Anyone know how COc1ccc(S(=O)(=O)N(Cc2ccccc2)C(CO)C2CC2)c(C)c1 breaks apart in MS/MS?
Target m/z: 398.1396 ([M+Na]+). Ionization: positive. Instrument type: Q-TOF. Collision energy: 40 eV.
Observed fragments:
100.1119 0.13
172.0765 0.08
182.0945 1.00
314.0830 0.09
398.1420 0.33
